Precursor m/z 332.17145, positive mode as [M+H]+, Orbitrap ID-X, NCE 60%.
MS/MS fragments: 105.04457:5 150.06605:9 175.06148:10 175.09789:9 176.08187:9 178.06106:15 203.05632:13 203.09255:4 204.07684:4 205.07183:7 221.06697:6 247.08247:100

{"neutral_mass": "331.1644", "precursor_ion": "C16H22N5O3+", "fragments": "247.08247 C11H11N4O3+; 221.06697 C9H9N4O3+; 205.07183 C9H9N4O2+; 203.05632 C9H7N4O2+; 175.06148 C8H7N4O+", "neutral_losses": "C5H11N (piperidine) to 247.08247", "formula": "C16H21N5O3", "rdbe": "9", "groups": "tertiary amine; piperidine; imidazole; pyrimidine", "name": "1,7-dimethyl-3-(2-(piperidin-1-yl)ethyl)oxazolo[2,3-f]purine-2,4(1H,3H)-dione", "smiles": "Cc1cn2c(nc3c2c(=O)n(CCN2CCCCC2)c(=O)n3C)o1"}
